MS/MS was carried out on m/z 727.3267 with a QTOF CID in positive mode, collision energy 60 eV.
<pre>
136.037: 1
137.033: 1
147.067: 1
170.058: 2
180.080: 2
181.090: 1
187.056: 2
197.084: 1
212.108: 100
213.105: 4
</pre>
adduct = [2M+H]+
formula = C21H21N3O3
fragments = 212.108 C14H14NO+
smiles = c1[nH]c2ccc(OC)cc2c1C1=CCN(C(=O)c2ccc(C)[nH]c2=O)CC1
name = 3-[4-(5-methoxy-1H-indol-3-yl)-1,2,3,6-tetrahydropyridine-1-carbonyl]-6-methyl-1,2-dihydropyridin-2-one
